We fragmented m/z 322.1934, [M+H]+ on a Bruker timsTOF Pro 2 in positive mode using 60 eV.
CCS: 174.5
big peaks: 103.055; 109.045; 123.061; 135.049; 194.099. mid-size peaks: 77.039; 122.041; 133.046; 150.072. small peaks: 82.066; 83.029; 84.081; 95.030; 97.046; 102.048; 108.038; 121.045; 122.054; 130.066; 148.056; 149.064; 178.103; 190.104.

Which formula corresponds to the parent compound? C17H24FN3O2. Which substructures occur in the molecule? amide, primary amine, tertiary amine, benzene ring, piperidine, morpholine, aryl fluoride. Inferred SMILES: C1C(N)CCCN1C(=O)C(c1cccc(F)c1)N1CCOCC1. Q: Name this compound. 1-(3-aminopiperidin-1-yl)-2-(3-fluorophenyl)-2-(morpholin-4-yl)ethan-1-one.
